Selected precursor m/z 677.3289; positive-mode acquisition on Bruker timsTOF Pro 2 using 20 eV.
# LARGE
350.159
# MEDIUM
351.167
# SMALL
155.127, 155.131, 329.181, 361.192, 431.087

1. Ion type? [2M+Na]+
2. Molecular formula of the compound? C17H21N5O2
3. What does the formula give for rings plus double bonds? 10
4. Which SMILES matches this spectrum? CCCCn1c(-c2ccccn2)nc2c1c(=O)[nH]c(=O)n2CCC
